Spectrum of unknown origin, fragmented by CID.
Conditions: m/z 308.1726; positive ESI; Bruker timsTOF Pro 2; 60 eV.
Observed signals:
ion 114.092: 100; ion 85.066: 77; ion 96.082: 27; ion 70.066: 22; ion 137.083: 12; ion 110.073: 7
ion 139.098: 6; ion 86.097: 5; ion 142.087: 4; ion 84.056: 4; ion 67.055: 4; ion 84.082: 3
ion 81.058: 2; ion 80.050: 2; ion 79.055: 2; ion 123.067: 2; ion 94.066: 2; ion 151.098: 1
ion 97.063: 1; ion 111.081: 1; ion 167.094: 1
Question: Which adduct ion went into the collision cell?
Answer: [M+H]+
Question: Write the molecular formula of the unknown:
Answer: C14H21N5O3
Question: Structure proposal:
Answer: Cc1nc2n(n1)CCN(C(=O)CN1CCCCC(O)C1=O)C2
